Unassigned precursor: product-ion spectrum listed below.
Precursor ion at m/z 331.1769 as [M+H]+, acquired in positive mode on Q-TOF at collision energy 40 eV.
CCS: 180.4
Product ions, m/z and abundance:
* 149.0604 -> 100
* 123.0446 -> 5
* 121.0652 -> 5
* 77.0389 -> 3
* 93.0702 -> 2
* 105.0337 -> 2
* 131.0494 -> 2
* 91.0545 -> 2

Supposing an [M+H]+ ion, M works out to 331.1769 - 1.0073 = 330.1696 Da.
Candidate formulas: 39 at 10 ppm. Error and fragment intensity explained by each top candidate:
C10H22N10OS -0.8 ppm, 100%
C17H22N4O3 +1.3 ppm, 100%
C11H23N8O2P +4.4 ppm, 100%
C10H19FN10O2 +6.0 ppm, 100%
Rather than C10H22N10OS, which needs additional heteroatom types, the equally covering C17H22N4O3 is selected (+1.3 ppm, RDBE 9).
Annotated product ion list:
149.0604 C9H9O2+, loss of C8H14N4O
123.0446 C7H7O2+, loss of C10H16N4O
121.0652 C8H9O+, loss of C9H14N4O2
77.0389 C6H5+, loss of C11H18N4O3; phenyl
Structural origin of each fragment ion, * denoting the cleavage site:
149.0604 *Cc1ccc2c(c1)OCCO2
Formula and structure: C17H22N4O3; C1(c2cn(C)nn2)CN(Cc2ccc3c(c2)OCCO3)CC1OC
